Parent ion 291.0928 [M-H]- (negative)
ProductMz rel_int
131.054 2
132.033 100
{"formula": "C13H16N4O2S", "smiles": "Oc1ccc(-n2nnnc2SCC2CCOCC2)cc1", "instrument": "Bruker timsTOF Pro 2", "collision_energy": "40 eV", "ccs": "165.3"}
